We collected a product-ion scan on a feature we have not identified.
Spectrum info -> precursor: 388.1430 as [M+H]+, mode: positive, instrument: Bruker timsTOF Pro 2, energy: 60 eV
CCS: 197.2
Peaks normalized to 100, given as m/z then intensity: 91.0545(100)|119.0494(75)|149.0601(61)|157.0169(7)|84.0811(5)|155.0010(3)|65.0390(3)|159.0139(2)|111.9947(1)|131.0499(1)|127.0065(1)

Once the [M+H]+ adduct is accounted for, M = 388.1430 - 1.0073 = 387.1357 Da.
Formula: C20H22ClN3O3, +1.9 ppm, RDBE 11 (one of 110 candidates at 10 ppm).
MS2 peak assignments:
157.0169 C6H6ClN2O+, loss of C14H17NO2
149.0601 C9H9O2+, loss of C11H14ClN3O
119.0494 C8H7O+, loss of C12H16ClN3O2
91.0545 C7H7+, loss of C13H16ClN3O3; benzyl/tropylium
84.0811 C5H10N+, loss of C15H13ClN2O3; tetrahydropyridinium (piperidine type)
Rough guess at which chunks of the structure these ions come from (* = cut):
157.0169 *Nc1ncc(C(*)=O)cc1Cl
149.0601 *C(C)c1ccc2c(c1)OCO2
84.0811 *N1CCCCC1
Assigned: N-[1-(1,3-dioxaindan-5-yl)ethyl]-3-chloro-5-(piperidine-1-carbonyl)pyridin-2-amine / C20H22ClN3O3 / N1(C(=O)c2cnc(NC(C)c3ccc4c(c3)OCO4)c(Cl)c2)CCCCC1
